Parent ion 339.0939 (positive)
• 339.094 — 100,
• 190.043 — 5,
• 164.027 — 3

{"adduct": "[M+H]+", "formula": "C14H18N4O2S2", "smiles": "CN(CC1CN(c2ncnc3ccsc23)C1)S(=O)(=O)C1CC1", "instrument": "Orbitrap ID-X", "collision_energy": "NCE 20"}
